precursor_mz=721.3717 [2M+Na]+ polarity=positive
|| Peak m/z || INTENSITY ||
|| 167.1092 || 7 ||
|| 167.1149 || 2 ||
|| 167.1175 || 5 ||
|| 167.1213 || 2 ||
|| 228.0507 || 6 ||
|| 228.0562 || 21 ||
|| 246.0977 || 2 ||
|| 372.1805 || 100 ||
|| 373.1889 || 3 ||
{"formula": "C17H24FN5O2", "fragments": "372.1805 C17H24FN5NaO2+; 167.1175 C9H15N2O+", "smiles": "CN(CCN1CCOCC1)C(=O)NCCNc1cccc(F)c1C#N", "instrument": "Bruker timsTOF Pro 2", "collision_energy": "40 eV", "ccs": "269.4"}
